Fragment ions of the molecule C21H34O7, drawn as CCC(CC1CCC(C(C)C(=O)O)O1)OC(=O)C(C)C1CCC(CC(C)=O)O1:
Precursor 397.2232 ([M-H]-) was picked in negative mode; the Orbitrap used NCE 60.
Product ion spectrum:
41.003	2
57.034	51
73.029	100
79.055	2
83.050	13
95.050	4
97.066	14
107.050	2
115.076	4
123.045	4
125.061	6
137.097	5
141.055	4
